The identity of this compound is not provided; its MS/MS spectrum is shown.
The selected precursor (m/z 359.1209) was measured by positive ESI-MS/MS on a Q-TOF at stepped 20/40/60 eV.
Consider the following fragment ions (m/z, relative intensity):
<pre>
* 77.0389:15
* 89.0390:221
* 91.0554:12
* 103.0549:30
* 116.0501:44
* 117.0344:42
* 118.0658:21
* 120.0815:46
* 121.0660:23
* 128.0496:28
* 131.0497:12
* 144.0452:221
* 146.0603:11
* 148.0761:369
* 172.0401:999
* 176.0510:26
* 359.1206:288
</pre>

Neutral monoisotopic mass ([M+H]+): 359.1209 - 1.0073 = 358.1136 Da
Of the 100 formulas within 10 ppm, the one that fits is C19H16F2N2O3 (+2.0 ppm, RDBE 12).
Formulas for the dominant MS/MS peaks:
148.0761 C9H10NO+, loss of C10H7F2NO2
89.0390 C7H5+, loss of C12H12F2N2O3
Candidate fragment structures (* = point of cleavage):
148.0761 *C(=O)NCCc1ccccc1*
89.0390 *Cc1ccccc1*
Final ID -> O=C(NCCc1ccccc1OC(F)F)c1c[nH]c(=O)c2ccccc12 | C19H16F2N2O3
